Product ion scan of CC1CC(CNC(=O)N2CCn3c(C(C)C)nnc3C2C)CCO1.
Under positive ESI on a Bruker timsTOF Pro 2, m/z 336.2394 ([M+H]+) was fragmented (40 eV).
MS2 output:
x=70.065 y=11 [C4H8N+],
x=96.056 y=2 [C4H6N3+],
x=112.088 y=9 [C5H10N3+],
x=122.072 y=2 [C6H8N3+],
x=123.079 y=5 [C8H11O+],
x=138.067 y=3,
x=138.103 y=100 [C7H12N3+],
x=151.076 y=11,
x=165.078 y=5 [C7H9N4O+],
x=165.115 y=3 [C8H13N4+],
x=166.121 y=2 [C10H16NO+],
x=179.130 y=3 [C9H15N4+],
x=181.146 y=89 [C9H17N4+],
x=207.125 y=27 [C10H15N4O+],
x=225.160 y=2 [C12H21N2O2+],
x=336.240 y=18 [C17H30N5O2+]
